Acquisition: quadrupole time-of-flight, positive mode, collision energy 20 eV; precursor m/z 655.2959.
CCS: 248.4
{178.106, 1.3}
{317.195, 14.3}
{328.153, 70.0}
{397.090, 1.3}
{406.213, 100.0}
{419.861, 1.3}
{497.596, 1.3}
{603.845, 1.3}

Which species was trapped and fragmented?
[2M+H]+
Give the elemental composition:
C17H20F3NO2
Elemental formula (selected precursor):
C34H41F6N2O4+
